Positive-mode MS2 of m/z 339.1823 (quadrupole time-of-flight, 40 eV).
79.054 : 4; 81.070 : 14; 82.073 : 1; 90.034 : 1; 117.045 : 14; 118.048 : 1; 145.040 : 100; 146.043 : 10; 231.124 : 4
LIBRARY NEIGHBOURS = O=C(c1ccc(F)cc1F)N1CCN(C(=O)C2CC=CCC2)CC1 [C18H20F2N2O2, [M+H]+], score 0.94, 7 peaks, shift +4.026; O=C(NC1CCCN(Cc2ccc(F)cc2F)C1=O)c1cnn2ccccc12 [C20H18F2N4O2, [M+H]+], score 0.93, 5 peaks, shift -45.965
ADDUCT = [M+H]+
FORMULA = C19H22N4O2
FRAGMENTS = 231.124 C12H15N4O+, 145.040 C8H5N2O+, 117.045 C7H5N2+, 81.070 C6H9+, 79.054 C6H7+
NAME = 5-[4-(cyclohex-3-ene-1-carbonyl)piperazine-1-carbonyl]-1H-1,3-benzodiazole
SMILES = O=C(c1ccc2[nH]cnc2c1)N1CCN(C(=O)C2CC=CCC2)CC1
